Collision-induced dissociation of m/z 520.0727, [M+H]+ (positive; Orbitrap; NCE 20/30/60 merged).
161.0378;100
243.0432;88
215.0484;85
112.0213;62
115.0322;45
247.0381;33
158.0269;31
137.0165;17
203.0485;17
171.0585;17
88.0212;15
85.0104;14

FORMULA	C16H21N7O7S3
SMILES	COC1(NC(=O)CSCC(N)C(=O)O)C(=O)N2C(C(=O)O)=C(CSc3nnnn3C)CSC21
NAME	Cefminox
